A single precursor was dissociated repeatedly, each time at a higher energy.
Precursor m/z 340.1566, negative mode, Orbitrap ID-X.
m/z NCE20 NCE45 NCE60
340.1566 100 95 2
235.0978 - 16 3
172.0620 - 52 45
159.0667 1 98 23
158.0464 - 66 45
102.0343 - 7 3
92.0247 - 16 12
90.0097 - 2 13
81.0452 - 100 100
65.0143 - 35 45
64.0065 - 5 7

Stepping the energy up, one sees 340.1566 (C21H18N5-) lose its lead to 81.0452 (C4H5N2-).
Adduct:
[M-H]-
Proposed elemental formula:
C21H19N5
What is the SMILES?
Cc1nccn1-c1cc(NC(c2ccccc2)c2ccccc2)ncn1
What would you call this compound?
N-(diphenylmethyl)-6-(2-methyl-1H-imidazol-1-yl)pyrimidin-4-amine
